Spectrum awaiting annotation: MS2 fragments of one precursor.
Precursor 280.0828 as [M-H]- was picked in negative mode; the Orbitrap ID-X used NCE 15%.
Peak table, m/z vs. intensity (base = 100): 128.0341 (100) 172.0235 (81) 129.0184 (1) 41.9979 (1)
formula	C13H15NO6
smiles	O=C(O)CCC(NC(=O)OCc1ccccc1)C(=O)O
name	N-[(Benzyloxy)carbonyl]glutamic acid
